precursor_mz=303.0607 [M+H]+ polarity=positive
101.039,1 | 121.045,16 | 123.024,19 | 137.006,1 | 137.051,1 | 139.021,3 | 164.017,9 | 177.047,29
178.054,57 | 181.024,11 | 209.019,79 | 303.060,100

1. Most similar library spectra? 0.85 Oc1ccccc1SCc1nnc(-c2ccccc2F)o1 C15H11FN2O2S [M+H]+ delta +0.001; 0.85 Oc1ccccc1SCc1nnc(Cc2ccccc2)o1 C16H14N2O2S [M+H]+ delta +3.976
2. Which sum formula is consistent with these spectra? C15H11FN2O2S
3. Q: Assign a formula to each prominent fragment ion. 209.019 C9H6FN2OS+, 181.024 C8H6FN2S+, 178.054 C9H7FN2O+, 177.047 C9H6FN2O+
4. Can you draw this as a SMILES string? S(Cc1nnc(-c2cccc(F)c2)o1)c1ccccc1O
5. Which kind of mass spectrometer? Bruker timsTOF Pro 2
6. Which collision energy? 20 eV
7. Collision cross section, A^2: 167.2
